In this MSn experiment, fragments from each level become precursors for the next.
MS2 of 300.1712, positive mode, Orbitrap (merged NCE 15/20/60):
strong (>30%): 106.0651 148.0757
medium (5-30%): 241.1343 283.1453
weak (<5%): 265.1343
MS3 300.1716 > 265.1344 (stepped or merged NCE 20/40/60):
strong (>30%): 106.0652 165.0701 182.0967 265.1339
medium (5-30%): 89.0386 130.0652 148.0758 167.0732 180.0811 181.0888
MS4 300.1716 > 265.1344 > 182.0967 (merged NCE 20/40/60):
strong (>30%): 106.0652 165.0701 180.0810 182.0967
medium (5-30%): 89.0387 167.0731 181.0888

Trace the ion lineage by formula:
C17H22N3O2+ -(H5NO)-> C17H17N2O+ -(C4H5NO)-> C13H12N+
{"adduct": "[M+NH4]+", "formula": "C17H18N2O2", "smiles": "CC(=O)Nc1ccc(Cc2ccc(NC(C)=O)cc2)cc1", "name": "4',4''-Methylenebis(acetanilide)"}
